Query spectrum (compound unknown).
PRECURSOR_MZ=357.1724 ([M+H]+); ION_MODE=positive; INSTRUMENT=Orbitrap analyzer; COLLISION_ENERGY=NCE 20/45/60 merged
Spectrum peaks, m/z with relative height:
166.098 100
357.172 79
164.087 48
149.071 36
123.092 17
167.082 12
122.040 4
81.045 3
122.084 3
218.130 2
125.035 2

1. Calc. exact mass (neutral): 356.1649
2. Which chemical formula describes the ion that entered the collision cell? C19H22FN4O2+
3. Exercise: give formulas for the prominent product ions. 166.098 C8H12N3O+, 164.087 C10H11FN+, 149.071 C8H9N2O+, 123.092 C7H11N2+, 122.040 C7H5FN+
4. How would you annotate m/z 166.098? C8H12N3O+
5. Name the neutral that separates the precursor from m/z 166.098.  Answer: C11H10FNO
6. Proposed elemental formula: C19H21FN4O2
7. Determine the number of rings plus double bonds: 11
8. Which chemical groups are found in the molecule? amide; lactam; benzene ring; imidazole; aryl fluoride
9. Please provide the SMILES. O=C(NC1CCCN(c2ccccc2F)C1=O)c1cnc2n1CCCC2
